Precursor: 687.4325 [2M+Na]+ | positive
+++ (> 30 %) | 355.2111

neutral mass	332.2212
formula	C18H28N4O2
fragments	355.2111 C18H28N4NaO2+
instrument	Bruker timsTOF Pro 2
collision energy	stepped 20/40/60 eV
ccs	249.3
